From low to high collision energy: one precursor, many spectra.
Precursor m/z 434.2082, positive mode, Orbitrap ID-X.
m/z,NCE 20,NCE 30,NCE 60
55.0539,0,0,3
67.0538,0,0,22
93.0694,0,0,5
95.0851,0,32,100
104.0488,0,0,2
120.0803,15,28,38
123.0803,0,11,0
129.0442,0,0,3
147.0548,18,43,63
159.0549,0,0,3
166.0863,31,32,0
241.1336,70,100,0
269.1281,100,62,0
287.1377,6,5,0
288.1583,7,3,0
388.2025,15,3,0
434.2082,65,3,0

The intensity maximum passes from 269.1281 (C16H17N2O2+) at low energy to 95.0851 (C7H11+) at high energy.
ADDUCT	[M+H]+
FORMULA	C25H27N3O4
SMILES	O=C(NC(Cc1ccccc1)C(=O)O)C1CCC(Cn2cnc3ccccc3c2=O)CC1
